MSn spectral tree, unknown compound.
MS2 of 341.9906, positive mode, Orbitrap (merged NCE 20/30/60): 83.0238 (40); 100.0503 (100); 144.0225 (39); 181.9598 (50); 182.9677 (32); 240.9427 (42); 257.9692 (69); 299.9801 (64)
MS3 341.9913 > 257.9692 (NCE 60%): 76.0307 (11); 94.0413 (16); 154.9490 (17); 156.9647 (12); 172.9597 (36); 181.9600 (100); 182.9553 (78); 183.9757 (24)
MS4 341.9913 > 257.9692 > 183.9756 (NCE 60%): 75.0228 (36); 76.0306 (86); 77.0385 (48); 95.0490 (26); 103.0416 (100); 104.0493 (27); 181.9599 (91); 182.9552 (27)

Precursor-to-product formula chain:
C12H13BrN3O2S+ -(C4H4O2)-> C8H9BrN3S+ -(CH2N2S)-> C7H7BrN+
Identify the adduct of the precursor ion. [M+H]+
Neutral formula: C12H12BrN3O2S
Enter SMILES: CC(=O)NC1=NN(C(C)=O)C(c2ccc(Br)cc2)S1
